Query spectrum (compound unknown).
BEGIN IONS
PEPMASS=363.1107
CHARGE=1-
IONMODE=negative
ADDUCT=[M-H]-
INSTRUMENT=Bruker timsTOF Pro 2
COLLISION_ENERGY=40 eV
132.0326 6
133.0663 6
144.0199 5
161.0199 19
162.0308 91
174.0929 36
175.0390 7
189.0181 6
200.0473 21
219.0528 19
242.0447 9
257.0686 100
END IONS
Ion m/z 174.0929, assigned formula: C11H12NO-. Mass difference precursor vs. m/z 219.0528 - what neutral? C10H8O. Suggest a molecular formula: C19H16N4O4. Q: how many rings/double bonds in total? 14. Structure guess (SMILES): c1c(C(C)N(C)C(=O)c2n[nH]c3ccc([N+](=O)[O-])cc23)oc2ccccc12.
